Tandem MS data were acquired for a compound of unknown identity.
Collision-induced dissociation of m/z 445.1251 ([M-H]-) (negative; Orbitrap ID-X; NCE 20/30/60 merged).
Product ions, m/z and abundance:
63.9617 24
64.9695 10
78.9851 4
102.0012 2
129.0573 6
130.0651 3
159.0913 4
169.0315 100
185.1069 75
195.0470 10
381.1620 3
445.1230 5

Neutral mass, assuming [M-H]-: 445.1251 + 1.0073 = 446.1324 Da.
147 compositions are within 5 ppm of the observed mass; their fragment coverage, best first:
C22H26N2O4S2 -2.3 ppm, 100%
C16H27N6O3PS2 0.0 ppm, 99%
C19H24F2N2O6S +0.1 ppm, 99%
C17H27ClN6O2S2 -0.4 ppm, 99%
C15H23FN8O3S2 +1.2 ppm, 99%
In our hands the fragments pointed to C22H26N2O4S2: -2.3 ppm, RDBE 11.
Peak-by-peak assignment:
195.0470 C10H11O2S-, loss of C12H14N2O2S
185.1069 C12H13N2-, loss of C10H12O4S2
169.0315 C8H9O2S-, loss of C14H16N2O2S
159.0913 C10H11N2-, loss of C12H14O4S2
129.0573 C9H7N-, loss of C13H18NO4S2
64.9695 HO2S-, loss of C22H24N2O2S
63.9617 O2S-, loss of C22H25N2O2S
Which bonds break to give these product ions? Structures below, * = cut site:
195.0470 *CC(*)S(=O)(=O)c1ccc(CC)cc1
185.1069 *CC(*)NCCc1c[nH]c2ccccc12
169.0315 *S(=O)(=O)c1ccc(CC)cc1
159.0913 *NCCc1c[nH]c2ccccc12
Solution: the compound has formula C22H26N2O4S2 and SMILES CCc1ccc(S(=O)(=O)C2CS(=O)(=O)CC2NCCc2c[nH]c3ccccc23)cc1.
